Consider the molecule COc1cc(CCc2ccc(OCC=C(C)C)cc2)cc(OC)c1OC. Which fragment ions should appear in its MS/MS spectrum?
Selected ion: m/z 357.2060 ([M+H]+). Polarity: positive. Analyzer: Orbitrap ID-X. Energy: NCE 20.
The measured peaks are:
MZ	I	label
301.1440	0.022	C18H21O4+
289.1442	0.749	C17H21O4+
195.1020	0.585	C11H15O3+
151.0756	0.044	C9H11O2+
121.0649	1.000	C8H9O+
69.0699	0.083	C5H9+
